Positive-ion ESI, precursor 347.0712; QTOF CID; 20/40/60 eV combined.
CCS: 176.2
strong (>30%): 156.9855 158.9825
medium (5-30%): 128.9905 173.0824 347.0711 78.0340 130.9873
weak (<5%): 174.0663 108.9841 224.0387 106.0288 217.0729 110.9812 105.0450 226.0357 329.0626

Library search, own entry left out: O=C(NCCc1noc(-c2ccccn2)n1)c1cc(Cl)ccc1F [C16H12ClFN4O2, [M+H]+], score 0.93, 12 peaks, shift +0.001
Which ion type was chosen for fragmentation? [M+H]+
State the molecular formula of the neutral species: C16H12ClFN4O2
Which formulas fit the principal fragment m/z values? 174.0663 C9H8N3O+; 173.0824 C9H9N4+; 156.9855 C7H3ClFO+; 128.9905 C6H3ClF+; 78.0340 C5H4N+
Structure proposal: O=C(NCCc1noc(-c2ccccn2)n1)c1ccc(Cl)cc1F
